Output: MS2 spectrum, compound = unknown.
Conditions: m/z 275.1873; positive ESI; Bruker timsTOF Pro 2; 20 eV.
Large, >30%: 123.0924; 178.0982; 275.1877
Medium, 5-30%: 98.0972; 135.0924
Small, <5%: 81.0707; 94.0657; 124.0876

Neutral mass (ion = [M+H]+): 275.1873 - 1.0073 = 274.1800 Da.
9 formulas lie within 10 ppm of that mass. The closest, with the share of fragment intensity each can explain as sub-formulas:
C12H23FN4O2 -1.8 ppm, 49%
C15H22N4O +2.4 ppm, 100%
C13H27N2O2P -3.6 ppm, 48%
C8H19FN10 +8.0 ppm, 72%
C12H26N4OS -9.9 ppm, 49%
Since C15H22N4O explains more fragment intensity than any rival, it was chosen (+2.4 ppm, RDBE 7).
What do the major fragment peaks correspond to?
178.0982 C9H12N3O+, loss of C6H11N
135.0924 C8H11N2+, loss of C7H12N2O
123.0924 C7H11N2+, loss of C8H12N2O
98.0972 C6H12N+, loss of C9H11N3O
Annotation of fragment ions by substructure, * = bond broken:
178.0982 *C(=O)NCc1c(C2CC2)cnn1C
135.0924 *Cc1c(C2CC2)cnn1C
123.0924 *c1c(C2CC2)cnn1C
98.0972 *NC1C2CCCC21
Note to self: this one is Cn1ncc(C2CC2)c1CNC(=O)NC1C2CCCC21, C15H22N4O.
